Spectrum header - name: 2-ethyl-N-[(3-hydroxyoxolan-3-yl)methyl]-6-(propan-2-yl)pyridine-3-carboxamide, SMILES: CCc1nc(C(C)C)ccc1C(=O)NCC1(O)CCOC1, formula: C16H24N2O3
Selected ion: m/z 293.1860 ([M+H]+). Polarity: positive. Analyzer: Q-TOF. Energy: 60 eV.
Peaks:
high (> 30 %): 132.0812 [C9H10N+],133.0887 [C9H11N+],160.0765 [C10H10NO+] | mid (5–30 %): 119.0730 [C8H9N+],134.0965 [C9H12N+],148.1128 [C10H14N+],176.1080 [C11H14NO+],177.1050 [C10H13N2O+]
